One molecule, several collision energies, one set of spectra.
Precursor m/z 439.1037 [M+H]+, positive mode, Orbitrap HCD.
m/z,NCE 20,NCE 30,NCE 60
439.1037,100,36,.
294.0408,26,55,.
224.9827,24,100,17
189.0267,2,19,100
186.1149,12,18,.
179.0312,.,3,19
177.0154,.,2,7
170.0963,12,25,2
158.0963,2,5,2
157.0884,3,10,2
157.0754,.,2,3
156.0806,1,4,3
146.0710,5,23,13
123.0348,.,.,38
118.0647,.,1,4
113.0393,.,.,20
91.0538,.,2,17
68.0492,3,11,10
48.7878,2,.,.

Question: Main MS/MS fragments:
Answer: 294.0408 C11H11F3NO3S+; 224.9827 C7H4F3O3S+; 146.0710 C8H8N3+; 68.0492 C4H6N+
Question: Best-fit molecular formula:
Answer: C19H17F3N4O3S
Question: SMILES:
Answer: O=S(=O)(c1ccc(OC(F)(F)F)cc1)N1CCC(n2cc(-c3ccccc3)nn2)C1
